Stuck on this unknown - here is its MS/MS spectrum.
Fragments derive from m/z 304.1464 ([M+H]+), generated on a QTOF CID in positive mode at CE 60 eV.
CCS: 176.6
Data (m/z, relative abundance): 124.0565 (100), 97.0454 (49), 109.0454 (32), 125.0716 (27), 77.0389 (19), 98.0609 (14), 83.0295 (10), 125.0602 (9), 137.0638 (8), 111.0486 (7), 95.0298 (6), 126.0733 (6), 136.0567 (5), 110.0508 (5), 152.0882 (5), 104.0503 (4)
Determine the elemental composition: C16H18FN3O2. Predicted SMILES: Cc1ccc(NC(=O)CCn2cnc(C)c(C)c2=O)cc1F. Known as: 3-(4,5-dimethyl-6-oxo-1,6-dihydropyrimidin-1-yl)-N-(3-fluoro-4-methylphenyl)propanamide.
